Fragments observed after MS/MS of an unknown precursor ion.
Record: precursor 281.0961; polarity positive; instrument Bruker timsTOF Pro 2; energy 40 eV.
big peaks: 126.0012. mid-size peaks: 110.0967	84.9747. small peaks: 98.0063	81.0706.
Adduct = [M+H]+
Formula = C13H16N2O3S
Smiles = Cc1nscc1C(=O)N1CC2CCCC2C1C(=O)O
